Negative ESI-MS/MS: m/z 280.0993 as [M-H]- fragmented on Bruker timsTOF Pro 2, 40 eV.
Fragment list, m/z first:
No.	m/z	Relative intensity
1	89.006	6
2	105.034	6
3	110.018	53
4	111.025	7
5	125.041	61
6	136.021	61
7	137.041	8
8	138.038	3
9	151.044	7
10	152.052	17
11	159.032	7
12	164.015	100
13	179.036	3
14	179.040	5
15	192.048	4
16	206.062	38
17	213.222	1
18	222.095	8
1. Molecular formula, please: C14H16FNO4
2. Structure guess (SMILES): O(C)c1ccc(C(C)N2CC(C(=O)O)CC2=O)cc1F
3. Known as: 1-[1-(3-fluoro-4-methoxyphenyl)ethyl]-5-oxopyrrolidine-3-carboxylic acid
